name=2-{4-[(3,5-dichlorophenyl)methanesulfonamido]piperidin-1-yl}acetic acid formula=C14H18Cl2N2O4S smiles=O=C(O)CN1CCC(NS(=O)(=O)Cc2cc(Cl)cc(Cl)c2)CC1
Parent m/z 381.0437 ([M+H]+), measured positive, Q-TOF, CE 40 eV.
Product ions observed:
**high (above 30% of base peak)** 158.977 [C7H5Cl2+]
**mid (5-30%)** 142.087 [C7H12NO2+], 96.082 [C6H10N+], 88.040 [C3H6NO2+], 114.056 [C5H8NO2+], 114.092 [C6H12NO+]
**low (below 5%)** 228.035, 335.038 [C13H17Cl2N2O2S+]
CCS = 184.0
